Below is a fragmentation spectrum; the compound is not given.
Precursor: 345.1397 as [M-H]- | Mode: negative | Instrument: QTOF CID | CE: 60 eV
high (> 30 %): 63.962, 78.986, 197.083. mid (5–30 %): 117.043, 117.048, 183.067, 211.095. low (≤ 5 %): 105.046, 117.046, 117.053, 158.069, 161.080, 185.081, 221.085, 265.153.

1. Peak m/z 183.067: C10H7N4-
2. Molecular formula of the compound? C17H22N4O2S
3. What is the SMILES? C1(S(C)(=O)=O)CCCN(c2cc(Nc3ccccc3)ncn2)CC1
4. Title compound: 6-(4-methanesulfonylazepan-1-yl)-N-phenylpyrimidin-4-amine
